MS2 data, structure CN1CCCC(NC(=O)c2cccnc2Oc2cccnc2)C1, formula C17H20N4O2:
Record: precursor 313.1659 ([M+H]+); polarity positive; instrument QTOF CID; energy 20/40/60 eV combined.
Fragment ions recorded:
(70.0651, 13) (78.0339, 3) (96.0808, 4) (98.0965, 70) (116.0500, 6) (143.0605, 3) (171.0556, 6) (199.0509, 39) (282.1237, 2) (313.1666, 100)
